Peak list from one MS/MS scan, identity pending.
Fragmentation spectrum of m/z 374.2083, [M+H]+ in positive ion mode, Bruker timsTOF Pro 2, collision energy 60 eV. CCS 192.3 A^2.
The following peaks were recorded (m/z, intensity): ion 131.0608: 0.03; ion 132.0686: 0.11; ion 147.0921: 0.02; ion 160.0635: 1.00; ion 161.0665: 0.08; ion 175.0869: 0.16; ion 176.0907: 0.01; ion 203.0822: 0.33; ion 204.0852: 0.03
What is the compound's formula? C20H27N3O4
Structure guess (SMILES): CC1C(=O)Nc2cc(C(=O)N3CCOCC4(CCOCC4)C3)ccc2N1C
Substance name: 7-{3,8-dioxa-11-azaspiro[5.6]dodecane-11-carbonyl}-3,4-dimethyl-1,2,3,4-tetrahydroquinoxalin-2-one
